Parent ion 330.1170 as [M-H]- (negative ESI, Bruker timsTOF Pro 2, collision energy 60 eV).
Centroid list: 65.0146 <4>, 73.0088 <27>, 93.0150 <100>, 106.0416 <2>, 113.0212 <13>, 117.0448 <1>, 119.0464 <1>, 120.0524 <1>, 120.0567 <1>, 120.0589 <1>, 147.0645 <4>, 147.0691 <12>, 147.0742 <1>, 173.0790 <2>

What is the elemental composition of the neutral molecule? C16H15F2N5O. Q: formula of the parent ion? C16H14F2N5O-. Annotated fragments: 113.0212 C6H3F2-; 93.0150 C6H2F-; 73.0088 C6H-. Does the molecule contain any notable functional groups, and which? amide; nitrile; benzene ring; aryl fluoride. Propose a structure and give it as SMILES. Cc1nnc(NCCNC(=O)c2ccc(F)cc2F)c(C#N)c1C.
